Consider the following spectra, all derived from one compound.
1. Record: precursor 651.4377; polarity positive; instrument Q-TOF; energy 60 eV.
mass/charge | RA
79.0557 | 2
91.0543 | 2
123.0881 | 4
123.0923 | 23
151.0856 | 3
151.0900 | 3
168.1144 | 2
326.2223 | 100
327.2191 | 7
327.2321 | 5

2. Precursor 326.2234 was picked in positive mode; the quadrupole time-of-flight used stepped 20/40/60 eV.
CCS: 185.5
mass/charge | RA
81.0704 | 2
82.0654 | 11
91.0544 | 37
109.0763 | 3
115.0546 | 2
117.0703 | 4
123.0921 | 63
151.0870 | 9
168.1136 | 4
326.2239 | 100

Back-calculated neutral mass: 325.2152 from 651.4377 as [2M+H]+; 325.2161 from 326.2234 as [M+H]+.
Empirical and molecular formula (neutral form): C20H27N3O. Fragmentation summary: from the [M+H]+ precursor, 168.1136 C8H14N3O+; 151.0870 C8H11N2O+; 123.0921 C7H11N2+; 117.0703 C9H9+; 91.0544 C7H7+. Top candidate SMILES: C1CCCC1(CNC(=O)Cc1c(C)nn(C)c1C)c1ccccc1.
